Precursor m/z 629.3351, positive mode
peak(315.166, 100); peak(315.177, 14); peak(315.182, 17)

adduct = [2M+H]+
formula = C18H22N2O3
precursor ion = C36H45N4O6+
instrument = Bruker timsTOF Pro 2
collision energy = 20 eV
ccs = 250.0
